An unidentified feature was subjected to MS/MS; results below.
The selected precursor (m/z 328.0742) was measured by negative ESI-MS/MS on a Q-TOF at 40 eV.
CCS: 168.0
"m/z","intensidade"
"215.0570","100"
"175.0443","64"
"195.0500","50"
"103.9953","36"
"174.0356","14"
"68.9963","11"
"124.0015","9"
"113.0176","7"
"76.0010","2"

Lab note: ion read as [M-H]-, so M = 328.0742 + 1.0073 = 329.0815 Da.
72 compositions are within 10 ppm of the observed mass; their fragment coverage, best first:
C8H14ClF2N7O3 0.0 ppm, 100%
C14H14F3N3OS +1.5 ppm, 100%
C13H13F2N3O5 -2.6 ppm, 100%
C14H14F3N3OS and C13H13F2N3O5 tie on the fragments. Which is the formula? C14H14F3N3OS (+1.5 ppm, RDBE 8).
Assigned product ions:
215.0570 C10H8F3NO-, loss of C4H5N2S
195.0500 C10H7F2NO-, loss of C4H6FN2S
175.0443 C10H6FNO-, loss of C4H7F2N2S
174.0356 C10H5FNO-, loss of C4H8F2N2S
103.9953 C3F2NO-, loss of C11H13FN2S
Observed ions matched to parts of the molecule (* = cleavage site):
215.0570 *Cc1cccc(C(=O)NCC(F)(F)F)c1
The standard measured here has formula C14H14F3N3OS and structure Cn1ccnc1SCc1cccc(C(=O)NCC(F)(F)F)c1.
